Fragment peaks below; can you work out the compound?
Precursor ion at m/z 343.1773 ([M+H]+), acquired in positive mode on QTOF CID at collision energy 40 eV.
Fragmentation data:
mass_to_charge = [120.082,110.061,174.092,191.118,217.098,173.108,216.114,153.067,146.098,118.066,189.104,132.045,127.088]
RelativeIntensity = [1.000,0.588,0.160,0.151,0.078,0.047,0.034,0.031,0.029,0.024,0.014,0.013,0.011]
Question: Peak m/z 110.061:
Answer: C6H8NO+
Question: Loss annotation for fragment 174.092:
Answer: C7H11N3O2
Question: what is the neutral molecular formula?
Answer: C18H22N4O3
Question: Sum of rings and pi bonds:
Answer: 10
Question: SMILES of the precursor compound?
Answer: Cc1nc(CNC(=O)NC2CC(C)N(c3ccccc3)C2=O)oc1C
